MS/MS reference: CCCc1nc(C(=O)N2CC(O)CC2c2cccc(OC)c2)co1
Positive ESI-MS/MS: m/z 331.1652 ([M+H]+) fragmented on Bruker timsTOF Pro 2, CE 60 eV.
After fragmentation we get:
159.081:3[C11H11O+] 158.073:3[C11H10O+] 144.058:100[C10H8O+] 138.056:37[C7H8NO2+] 128.063:19[C10H8+] 127.055:58[C10H7+] 126.047:2[C10H6+] 116.063:43[C9H8+] 115.056:27[C9H7+] 110.061:49[C6H8NO+] 91.056:2[C7H7+] 82.066:6[C5H8N+] 80.051:5[C5H6N+]
